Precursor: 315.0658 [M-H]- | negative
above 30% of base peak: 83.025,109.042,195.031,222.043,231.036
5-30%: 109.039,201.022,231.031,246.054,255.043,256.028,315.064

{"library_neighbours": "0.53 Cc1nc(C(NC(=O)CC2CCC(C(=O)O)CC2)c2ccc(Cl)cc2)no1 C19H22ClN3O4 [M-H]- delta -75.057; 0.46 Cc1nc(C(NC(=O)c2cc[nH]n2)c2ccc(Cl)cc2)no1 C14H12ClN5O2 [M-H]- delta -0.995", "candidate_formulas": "C15H13ClN4O2 (+1.2 ppm), C11H11F3N6S (+4.0 ppm), C10H21O7PS (-4.7 ppm); 77 CHNOPSFCl formulas within 10 ppm", "formula": "C15H13ClN4O2", "smiles": "Cc1nc(C(NC(=O)c2ccc[nH]2)c2ccc(Cl)cc2)no1", "instrument": "Bruker timsTOF Pro 2", "collision_energy": "20 eV", "ccs": "170.3"}
